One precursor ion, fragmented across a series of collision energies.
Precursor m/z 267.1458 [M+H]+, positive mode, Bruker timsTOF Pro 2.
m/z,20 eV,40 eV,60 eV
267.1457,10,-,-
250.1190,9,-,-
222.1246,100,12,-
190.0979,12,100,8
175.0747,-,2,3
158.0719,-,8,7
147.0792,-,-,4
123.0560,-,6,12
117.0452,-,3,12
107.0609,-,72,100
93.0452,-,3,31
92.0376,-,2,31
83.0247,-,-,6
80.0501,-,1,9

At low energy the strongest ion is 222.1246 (C11H16N3O2+), but at high energy 107.0609 (C6H7N2+) outgrows it.
1. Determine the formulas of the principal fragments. 222.1246 C11H16N3O2+; 190.0979 C10H12N3O+; 123.0560 C6H7N2O+; 107.0609 C6H7N2+; 93.0452 C5H5N2+; 92.0376 C5H4N2+
2. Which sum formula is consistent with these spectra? C12H18N4O3
3. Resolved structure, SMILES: COc1cc(C)nc(N2CC(OC)CC2C(N)=O)n1
4. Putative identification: (2S,4S)-4-methoxy-1-(4-methoxy-6-methylpyrimidin-2-yl)pyrrolidine-2-carboxamide
